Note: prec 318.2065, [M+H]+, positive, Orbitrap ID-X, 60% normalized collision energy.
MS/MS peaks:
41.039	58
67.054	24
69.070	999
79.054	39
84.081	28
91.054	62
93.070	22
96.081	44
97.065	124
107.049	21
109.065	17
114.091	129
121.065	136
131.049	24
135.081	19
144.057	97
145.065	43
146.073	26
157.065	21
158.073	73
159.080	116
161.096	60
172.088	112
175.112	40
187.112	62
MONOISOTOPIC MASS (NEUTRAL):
317.1991
Precursor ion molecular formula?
C19H28NO3+
Which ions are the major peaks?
121.065 C8H9O+; 114.091 C6H12NO+; 69.070 C5H9+
Write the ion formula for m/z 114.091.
C6H12NO+
Anyone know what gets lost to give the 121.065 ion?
C11H19NO2
Chemical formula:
C19H27NO3
What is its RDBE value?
7
Substructures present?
amide; methoxy; benzene ring
Structural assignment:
COc1ccccc1C1(CNC(=O)C2CCCC2)CCOCC1
